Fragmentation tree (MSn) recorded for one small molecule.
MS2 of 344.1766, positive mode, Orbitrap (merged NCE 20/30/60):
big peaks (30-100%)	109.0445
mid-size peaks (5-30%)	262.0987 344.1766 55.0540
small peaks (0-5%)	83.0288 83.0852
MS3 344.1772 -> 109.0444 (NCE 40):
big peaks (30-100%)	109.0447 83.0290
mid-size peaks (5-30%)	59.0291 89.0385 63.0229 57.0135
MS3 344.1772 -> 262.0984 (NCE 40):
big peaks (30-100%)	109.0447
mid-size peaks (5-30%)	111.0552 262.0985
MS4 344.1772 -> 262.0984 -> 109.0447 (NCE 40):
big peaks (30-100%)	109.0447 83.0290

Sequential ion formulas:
C19H23FN3O2+ -(C12H17N3O2)-> C7H6F+
C19H23FN3O2+ -(C6H10)-> C13H13FN3O2+ -(C6H7N3O2)-> C7H6F+
{"adduct": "[M+H]+", "formula": "C19H22FN3O2", "smiles": "Cn1nc(C(=O)N(Cc2ccccc2F)C2CCCCC2)ccc1=O"}
